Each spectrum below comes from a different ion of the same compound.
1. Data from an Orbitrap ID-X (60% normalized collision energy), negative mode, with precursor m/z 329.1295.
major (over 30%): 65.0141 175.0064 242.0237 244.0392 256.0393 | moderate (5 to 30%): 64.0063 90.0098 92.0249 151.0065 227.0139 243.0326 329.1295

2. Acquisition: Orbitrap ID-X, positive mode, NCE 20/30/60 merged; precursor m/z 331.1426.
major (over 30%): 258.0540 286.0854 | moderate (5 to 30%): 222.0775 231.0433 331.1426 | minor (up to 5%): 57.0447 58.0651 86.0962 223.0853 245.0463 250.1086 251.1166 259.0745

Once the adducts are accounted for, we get 330.1368 from 329.1295 as [M-H]-; 330.1353 from 331.1426 as [M+H]+.
1. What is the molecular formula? C16H19ClN6
2. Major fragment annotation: from the [M-H]- precursor, 256.0393 C12H7ClN5-; 244.0392 C11H7ClN5-; 243.0326 C11H6ClN5-; 242.0237 C11H5ClN5-; 227.0139 C11H4ClN4-
3. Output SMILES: CN(C)CCCNc1ncnc2c1cnn2-c1ccc(Cl)cc1
